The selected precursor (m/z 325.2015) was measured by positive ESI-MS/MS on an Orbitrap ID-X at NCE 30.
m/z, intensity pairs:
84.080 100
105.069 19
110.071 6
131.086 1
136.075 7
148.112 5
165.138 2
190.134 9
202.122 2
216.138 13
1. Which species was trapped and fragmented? [M+H]+
2. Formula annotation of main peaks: 216.138 C14H18NO+, 148.112 C10H14N+, 136.075 C8H10NO+, 110.071 C5H8N3+, 105.069 C8H9+, 84.080 C5H10N+
3. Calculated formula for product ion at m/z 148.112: C10H14N+
4. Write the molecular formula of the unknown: C19H24N4O
5. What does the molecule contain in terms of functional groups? amide, benzene ring, pyrrolidine
6. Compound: (2R)-1-[(3RS,4RS)-3-methyl-4-[4-(prop-1-en-1-yl)-1H-1,2,3-triazol-1-yl]pyrrolidin-1-yl]-2-phenylpropan-1-one
7. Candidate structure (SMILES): CC=Cc1cn(C2CN(C(=O)C(C)c3ccccc3)CC2C)nn1
